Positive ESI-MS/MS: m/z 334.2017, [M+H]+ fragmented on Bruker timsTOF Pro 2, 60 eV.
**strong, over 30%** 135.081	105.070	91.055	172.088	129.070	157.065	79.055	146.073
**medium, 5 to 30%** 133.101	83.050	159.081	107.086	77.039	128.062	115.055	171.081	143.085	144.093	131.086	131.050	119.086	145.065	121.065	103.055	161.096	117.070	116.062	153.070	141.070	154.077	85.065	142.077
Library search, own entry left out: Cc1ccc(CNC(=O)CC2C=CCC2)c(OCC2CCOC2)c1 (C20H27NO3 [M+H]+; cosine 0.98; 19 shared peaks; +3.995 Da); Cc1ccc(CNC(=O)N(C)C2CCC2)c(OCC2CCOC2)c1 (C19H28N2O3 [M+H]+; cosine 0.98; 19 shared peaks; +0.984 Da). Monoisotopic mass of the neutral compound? 333.1940. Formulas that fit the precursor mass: C12H27N7O2S (-0.8 ppm), C19H27NO4 (+1.2 ppm), C20H23N5 (-2.8 ppm); 21 CHNOPSFCl formulas within 10 ppm. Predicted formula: C19H27NO4. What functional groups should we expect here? amide, benzene ring. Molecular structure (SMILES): Cc1ccc(CNC(=O)C2CCOCC2)c(OCC2CCOC2)c1.
